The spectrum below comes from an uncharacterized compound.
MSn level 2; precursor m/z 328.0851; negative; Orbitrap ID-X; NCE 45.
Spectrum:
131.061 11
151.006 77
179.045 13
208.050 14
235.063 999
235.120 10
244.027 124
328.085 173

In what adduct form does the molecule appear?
[M-H]-
Proposed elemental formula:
C17H16ClN3O2
Molecular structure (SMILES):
CCCCC(=O)Nc1ccc(-c2nc3ncccc3o2)c(Cl)c1
